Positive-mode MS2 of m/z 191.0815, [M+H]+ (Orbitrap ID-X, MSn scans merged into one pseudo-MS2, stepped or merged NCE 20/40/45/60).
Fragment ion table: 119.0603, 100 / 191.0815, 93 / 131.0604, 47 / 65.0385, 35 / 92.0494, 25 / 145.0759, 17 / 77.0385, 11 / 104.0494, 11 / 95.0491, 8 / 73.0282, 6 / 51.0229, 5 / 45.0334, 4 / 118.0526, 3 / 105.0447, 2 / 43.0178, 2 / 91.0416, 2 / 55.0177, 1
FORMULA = C10H10N2O2
SMILES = O=C(O)CCn1cnc2ccccc21
